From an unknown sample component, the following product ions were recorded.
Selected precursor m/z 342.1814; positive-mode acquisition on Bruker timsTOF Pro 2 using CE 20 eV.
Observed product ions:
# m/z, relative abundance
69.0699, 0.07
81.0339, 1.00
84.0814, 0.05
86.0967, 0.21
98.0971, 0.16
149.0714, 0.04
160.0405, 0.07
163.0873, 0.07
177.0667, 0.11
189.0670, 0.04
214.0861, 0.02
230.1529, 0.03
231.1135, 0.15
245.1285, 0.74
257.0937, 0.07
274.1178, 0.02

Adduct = [M+H]+
Formula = C19H23N3O3
Smiles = CC1CC(NC(=O)NCc2cccc(C(=O)NCc3ccco3)c2)C1
